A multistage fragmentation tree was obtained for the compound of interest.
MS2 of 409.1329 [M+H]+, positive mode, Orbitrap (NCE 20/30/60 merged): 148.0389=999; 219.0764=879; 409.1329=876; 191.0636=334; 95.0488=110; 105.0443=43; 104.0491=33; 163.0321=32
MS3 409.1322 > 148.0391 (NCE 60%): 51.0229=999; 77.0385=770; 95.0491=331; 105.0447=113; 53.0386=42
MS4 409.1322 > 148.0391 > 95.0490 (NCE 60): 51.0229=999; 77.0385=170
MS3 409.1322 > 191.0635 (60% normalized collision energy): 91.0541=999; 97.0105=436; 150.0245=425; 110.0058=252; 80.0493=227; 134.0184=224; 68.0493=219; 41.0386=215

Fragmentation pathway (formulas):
C21H21N4O3S+ -(C13H15N3OS)-> C8H6NO2+
C21H21N4O3S+ -(C11H10N2O3)-> C10H11N2S+
Which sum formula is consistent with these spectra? C21H20N4O3S
Best-matching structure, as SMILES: c12ccccc1n(CC(=O)NCCn1nc(-c3cccs3)cc1C1CC1)c(=O)o2
